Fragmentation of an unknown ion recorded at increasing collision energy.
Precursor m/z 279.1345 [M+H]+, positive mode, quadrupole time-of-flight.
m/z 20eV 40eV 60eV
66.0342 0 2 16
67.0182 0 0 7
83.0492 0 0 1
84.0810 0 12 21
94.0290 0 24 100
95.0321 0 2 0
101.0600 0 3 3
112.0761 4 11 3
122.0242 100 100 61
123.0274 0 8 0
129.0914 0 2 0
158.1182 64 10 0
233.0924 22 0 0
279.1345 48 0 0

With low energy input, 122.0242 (C6H4NO2+) is the prominent product ion; with high energy input, 94.0290 (C5H4NO+) is.
{"fragments": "233.0924 C12H13N2O3+, 158.1182 C8H16NO2+, 122.0242 C6H4NO2+, 112.0761 C6H10NO+, 94.0290 C5H4NO+, 84.0810 C5H10N+, 66.0342 C4H4N+", "formula": "C14H18N2O4", "smiles": "CCOC(=O)C1CCCN(C(=O)c2cccnc2O)C1", "name": "ethyl 1-(2-hydroxypyridine-3-carbonyl)piperidine-3-carboxylate"}
